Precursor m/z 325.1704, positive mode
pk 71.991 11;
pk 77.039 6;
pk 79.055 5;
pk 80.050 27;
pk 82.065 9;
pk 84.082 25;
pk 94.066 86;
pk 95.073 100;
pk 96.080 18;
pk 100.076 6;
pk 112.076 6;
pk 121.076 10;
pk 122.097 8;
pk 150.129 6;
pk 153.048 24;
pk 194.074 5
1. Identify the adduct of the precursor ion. [M+H]+
2. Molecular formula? C15H24N4O2S
3. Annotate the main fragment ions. 153.048 C7H9N2S+; 122.097 C8H12N+; 121.076 C7H9N2+; 95.073 C6H9N+; 94.066 C6H8N+; 84.082 C5H10N+; 82.065 C5H8N+; 80.050 C5H6N+
4. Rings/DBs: 6
5. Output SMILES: O(C)Cc1nsc(N2CCC(CN3CCCCC3=O)CC2)n1
6. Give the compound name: 1-({1-[3-(methoxymethyl)-1,2,4-thiadiazol-5-yl]piperidin-4-yl}methyl)piperidin-2-one
7. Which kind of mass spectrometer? Bruker timsTOF Pro 2
8. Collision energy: 60 eV
